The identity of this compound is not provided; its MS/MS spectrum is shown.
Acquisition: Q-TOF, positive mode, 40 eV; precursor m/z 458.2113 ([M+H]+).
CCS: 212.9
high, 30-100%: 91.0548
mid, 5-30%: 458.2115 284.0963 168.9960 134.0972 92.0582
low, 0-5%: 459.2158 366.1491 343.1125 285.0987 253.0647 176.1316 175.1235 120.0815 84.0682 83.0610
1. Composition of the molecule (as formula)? C24H31N3O4S
2. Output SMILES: CC1CN(C(=O)c2cccc(S(=O)(=O)N3CCN(Cc4ccccc4)CC3)c2)CC(C)O1
3. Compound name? 4-{3-[(4-benzylpiperazin-1-yl)sulfonyl]benzoyl}-2,6-dimethylmorpholine
